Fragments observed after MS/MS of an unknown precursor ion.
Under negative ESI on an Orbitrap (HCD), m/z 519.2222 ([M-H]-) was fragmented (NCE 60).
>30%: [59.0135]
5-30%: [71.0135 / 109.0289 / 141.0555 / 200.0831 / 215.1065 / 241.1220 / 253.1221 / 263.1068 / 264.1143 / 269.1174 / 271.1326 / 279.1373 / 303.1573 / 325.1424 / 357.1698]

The [M-H]- assignment implies a neutral mass of 519.2222 + 1.0073 = 520.2295 Da.
Considering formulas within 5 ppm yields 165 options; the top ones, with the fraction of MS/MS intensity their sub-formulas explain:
C28H37FO6S 0.0 ppm, 100%
C24H28N10O4 0.0 ppm, 100%
C26H31F3N4O4 -0.5 ppm, 97%
C24H36N6O3S2 +0.9 ppm, 100%
C27H36O10 -2.6 ppm, 100%
Rather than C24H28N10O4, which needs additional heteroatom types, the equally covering C27H36O10 is selected (-2.6 ppm, RDBE 10).
What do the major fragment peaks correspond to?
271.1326 C17H19O3-, loss of C10H16O7
264.1143 C18H16O2-, loss of C9H19O8
253.1221 C17H17O2-, loss of C10H18O8
241.1220 C16H17O2-, loss of C11H18O8
215.1065 C14H15O2-, loss of C13H20O8
71.0135 C3H3O2-, loss of C24H32O8
59.0135 C2H3O2-, loss of C25H32O8; acetate or sugar cross-ring ion
Pretty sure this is COC(=O)C1(C)C(OC(C)=O)CC(OC(C)=O)C2(C)c3c(O)cc(C(C)C)cc3C(O)C(OC(C)=O)C12 - formula checks out as C27H36O10.
Name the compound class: Lipids and lipid-like molecules > Steroids and steroid derivatives > Hydroxysteroids
